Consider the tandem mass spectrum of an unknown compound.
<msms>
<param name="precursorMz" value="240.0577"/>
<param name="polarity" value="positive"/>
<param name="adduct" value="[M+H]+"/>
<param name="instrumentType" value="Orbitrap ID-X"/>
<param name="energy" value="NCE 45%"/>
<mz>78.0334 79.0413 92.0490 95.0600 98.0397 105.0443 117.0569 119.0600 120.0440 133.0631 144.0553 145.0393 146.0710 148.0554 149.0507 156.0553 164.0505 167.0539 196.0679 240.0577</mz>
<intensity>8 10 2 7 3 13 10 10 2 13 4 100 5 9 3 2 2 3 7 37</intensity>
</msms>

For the [M+H]+ case the neutral comes to 240.0577 - 1.0073 = 239.0504 Da.
Considering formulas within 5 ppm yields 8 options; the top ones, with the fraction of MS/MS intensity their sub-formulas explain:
C10H7F2N3O2 -0.9 ppm, 100%
C5H8ClF2N7 +2.7 ppm, 95%
C13H6FN3O +3.9 ppm, 93%
Since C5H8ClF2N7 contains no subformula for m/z 196.0679, and C10H7F2N3O2 yields C9H8F2N3+, the latter is preferred.
The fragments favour C10H7F2N3O2 (-0.9 ppm; RDBE 8).
Going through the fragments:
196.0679 C9H8F2N3+, loss of carbon dioxide (CO2)
146.0710 C8H8N3+, loss of C2F2O2
144.0553 C8H6N3+, loss of C2H2F2O2
79.0413 C5H5N+, loss of C5H3F2N2O2
78.0334 C5H4N+, loss of C5H4F2N2O2
Substructure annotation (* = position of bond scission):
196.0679 *c1cnn(-c2ccncc2)c1C(F)F
146.0710 *c1cnn(-c2ccncc2)c1*
144.0553 *c1cnn(-c2ccncc2)c1*
79.0413 *c1ccncc1
Result: 5-(difluoromethyl)-1-(pyridin-4-yl)-1H-pyrazole-4-carboxylic acid | C10H7F2N3O2 | O=C(O)c1cnn(-c2ccncc2)c1C(F)F
Heads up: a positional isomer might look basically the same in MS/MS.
